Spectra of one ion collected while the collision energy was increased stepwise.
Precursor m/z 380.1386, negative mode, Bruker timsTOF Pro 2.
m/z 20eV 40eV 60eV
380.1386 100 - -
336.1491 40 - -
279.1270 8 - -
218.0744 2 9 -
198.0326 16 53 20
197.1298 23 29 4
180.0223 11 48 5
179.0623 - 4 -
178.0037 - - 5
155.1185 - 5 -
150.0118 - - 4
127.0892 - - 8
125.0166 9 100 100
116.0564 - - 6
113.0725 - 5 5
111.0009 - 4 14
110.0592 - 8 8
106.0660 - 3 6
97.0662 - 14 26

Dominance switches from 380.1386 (C18H23ClN3O4-) to 125.0166 (C7H6Cl-) across the collision energy range.
Precursor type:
[M-H]-
Major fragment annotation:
336.1491 C17H23ClN3O2-, 198.0326 C9H9ClNO2-, 197.1298 C10H17N2O2-, 180.0223 C9H7ClNO-, 125.0166 C7H6Cl-, 111.0009 C6H4Cl-, 97.0662 C6H9O-
Formula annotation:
C18H24ClN3O4
Resolved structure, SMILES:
CN(C)C(=O)N1CCC(C(=O)N(CC(=O)O)Cc2ccc(Cl)cc2)CC1
Name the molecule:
2-{N-[(4-chlorophenyl)methyl]-1-[1-(dimethylcarbamoyl)piperidin-4-yl]formamido}acetic acid
